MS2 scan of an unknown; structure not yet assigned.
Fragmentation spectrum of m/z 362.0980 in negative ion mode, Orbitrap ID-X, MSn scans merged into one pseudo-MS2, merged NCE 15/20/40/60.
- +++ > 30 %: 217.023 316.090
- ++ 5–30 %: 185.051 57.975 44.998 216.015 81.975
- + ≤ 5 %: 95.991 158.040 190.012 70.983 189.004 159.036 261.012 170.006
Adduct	[M+HCOO]-
Formula	C16H16FN3OS
Smiles	CC(C)(C)NC(=O)c1csc2nc(-c3ccc(F)cc3)cn12
